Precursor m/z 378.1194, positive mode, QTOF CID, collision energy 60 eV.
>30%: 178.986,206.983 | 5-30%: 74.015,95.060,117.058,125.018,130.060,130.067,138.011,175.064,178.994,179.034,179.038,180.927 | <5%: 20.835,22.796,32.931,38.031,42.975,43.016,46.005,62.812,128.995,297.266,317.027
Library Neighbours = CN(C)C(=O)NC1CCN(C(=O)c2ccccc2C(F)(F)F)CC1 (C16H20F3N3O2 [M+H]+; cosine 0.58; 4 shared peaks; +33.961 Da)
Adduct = [M+H]+
Candidate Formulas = C16H19ClF3N3O2 (+0.9 ppm), C14H16ClN9O2 (+1.5 ppm), C13H28ClNO5S2 (+6.3 ppm), C14H18ClF6N3 (+7.4 ppm), C12H24FNO9S (-9.2 ppm); 119 CHNOPSFCl formulas within 10 ppm
Formula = C16H19ClF3N3O2
Rdbe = 7
Smiles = CN(C)CC(=O)N1CCN(C(=O)c2ccc(C(F)(F)F)cc2Cl)CC1
